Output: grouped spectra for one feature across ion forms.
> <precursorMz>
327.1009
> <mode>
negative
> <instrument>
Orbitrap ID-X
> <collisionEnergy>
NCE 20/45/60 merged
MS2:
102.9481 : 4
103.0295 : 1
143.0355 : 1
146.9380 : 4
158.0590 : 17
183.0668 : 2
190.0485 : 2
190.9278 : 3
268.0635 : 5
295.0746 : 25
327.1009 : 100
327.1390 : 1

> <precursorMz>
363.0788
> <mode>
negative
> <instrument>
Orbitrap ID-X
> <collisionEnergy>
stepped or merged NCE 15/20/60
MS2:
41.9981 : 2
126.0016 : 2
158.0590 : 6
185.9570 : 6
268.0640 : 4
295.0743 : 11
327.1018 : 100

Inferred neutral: 328.1082 from 327.1009 as [M-H]-; 328.1094 from 363.0788 as [M+Cl]-
1. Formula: C17H17ClN4O
2. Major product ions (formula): from the [M+Cl]- precursor, 327.1018 C17H16ClN4O-, 295.0743 C16H12ClN4-, 268.0640 C15H11ClN3-, 158.0590 C8H6N4-
3. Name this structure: N-[2-(3-Chlorophenyl)-2-methoxypropyl]pyrido[3,4-d]pyrimidin-4-amine
4. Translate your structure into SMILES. COC(C)(CNc1ncnc2cnccc12)c1cccc(Cl)c1
